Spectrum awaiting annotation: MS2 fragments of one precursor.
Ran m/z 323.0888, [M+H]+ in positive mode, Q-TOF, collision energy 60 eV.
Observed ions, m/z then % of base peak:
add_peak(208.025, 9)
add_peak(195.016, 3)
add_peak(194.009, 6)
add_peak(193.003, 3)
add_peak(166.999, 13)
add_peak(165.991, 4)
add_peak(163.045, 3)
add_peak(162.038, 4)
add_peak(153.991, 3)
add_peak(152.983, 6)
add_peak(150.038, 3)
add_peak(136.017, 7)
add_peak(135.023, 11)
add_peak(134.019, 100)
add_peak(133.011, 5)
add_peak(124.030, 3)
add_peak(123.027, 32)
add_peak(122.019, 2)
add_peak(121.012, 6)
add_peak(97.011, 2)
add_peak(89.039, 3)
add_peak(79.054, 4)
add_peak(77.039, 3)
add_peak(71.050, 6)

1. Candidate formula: C15H18N2O2S2
2. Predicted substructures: amide; thiophene; thiazole
3. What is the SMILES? Cc1nc(-c2ccc(CCNC(=O)C3CCCO3)s2)cs1
